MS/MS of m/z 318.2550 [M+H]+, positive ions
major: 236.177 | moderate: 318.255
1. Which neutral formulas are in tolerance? C17H36NO2P (-2.0 ppm), C18H36ClNO (-2.6 ppm), C19H31N3O (+3.2 ppm); 6 CHNOPSFCl formulas within 10 ppm
2. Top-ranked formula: C19H31N3O
3. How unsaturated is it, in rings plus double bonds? 6
4. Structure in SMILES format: CC(C)(C)CC1CCN(C(=O)c2ccn(C3CCCCC3)n2)C1
5. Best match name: 1-cyclohexyl-3-[3-(2,2-dimethylpropyl)pyrrolidine-1-carbonyl]-1H-pyrazole
6. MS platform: Bruker timsTOF Pro 2
7. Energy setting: 20 eV
8. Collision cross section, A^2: 187.0
